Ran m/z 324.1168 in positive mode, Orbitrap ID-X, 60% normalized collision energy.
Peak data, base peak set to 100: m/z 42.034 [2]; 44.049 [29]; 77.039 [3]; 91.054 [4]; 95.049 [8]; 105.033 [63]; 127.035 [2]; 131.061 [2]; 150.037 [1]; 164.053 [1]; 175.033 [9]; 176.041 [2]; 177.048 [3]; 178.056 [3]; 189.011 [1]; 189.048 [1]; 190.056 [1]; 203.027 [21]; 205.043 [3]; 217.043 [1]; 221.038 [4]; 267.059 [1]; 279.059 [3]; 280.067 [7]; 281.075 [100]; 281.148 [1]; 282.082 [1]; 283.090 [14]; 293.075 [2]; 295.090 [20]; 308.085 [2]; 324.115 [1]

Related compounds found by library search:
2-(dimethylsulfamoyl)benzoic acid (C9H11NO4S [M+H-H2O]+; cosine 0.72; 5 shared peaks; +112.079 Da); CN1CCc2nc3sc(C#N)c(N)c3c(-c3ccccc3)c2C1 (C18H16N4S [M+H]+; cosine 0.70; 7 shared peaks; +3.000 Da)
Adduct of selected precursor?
[M+H]+
Possible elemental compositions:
C18H17N3OS (+0.9 ppm), C16H19FNO3P (+2.7 ppm), C9H17F4N3O5 (-2.8 ppm); 30 CHNOPSFCl formulas within 5 ppm
Chemical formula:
C18H17N3OS
What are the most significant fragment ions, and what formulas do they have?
295.090 C17H15N2OS+; 283.090 C16H15N2OS+; 281.075 C16H13N2OS+; 280.067 C16H12N2OS+; 203.027 C10H7N2OS+; 175.033 C9H7N2S+; 105.033 C7H5O+; 44.049 C2H6N+
Which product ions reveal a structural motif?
105.033 = benzoyl
Deduced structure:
CN1CCc2nc(SCC(=O)c3ccccc3)c(C#N)cc2C1
